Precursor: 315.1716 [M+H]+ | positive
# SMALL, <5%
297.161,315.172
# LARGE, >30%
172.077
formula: C18H22N2O3
fragments: 172.077 C11H10NO+
groups: carboxylic acid, amide, benzene ring, indole
smiles: CCn1cc(C(=O)N(CC(C)C(=O)O)C2CC2)c2ccccc21
name: 3-[N-cyclopropyl-1-(1-ethyl-1H-indol-3-yl)formamido]-2-methylpropanoic acid
instrument: Bruker timsTOF Pro 2
collision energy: 20 eV
